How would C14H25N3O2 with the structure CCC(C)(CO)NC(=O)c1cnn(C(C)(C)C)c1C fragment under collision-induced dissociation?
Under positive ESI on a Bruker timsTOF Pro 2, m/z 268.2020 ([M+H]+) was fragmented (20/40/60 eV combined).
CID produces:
109.0405 / 100.0 C5H5N2O+
165.1033 / 29.6 C9H13N2O+
126.0670 / 6.7 C5H8N3O+
212.1402 / 5.1 C10H18N3O2+
86.0967 / 4.2 C5H12N+
268.2023 / 3.5 C14H26N3O2+
83.0605 / 3.2 C4H7N2+
82.0290 / 2.6 C4H4NO+
195.1140 / 2.6 C10H15N2O2+
251.1748 / 2.2 C14H23N2O2+
CCS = 168.8
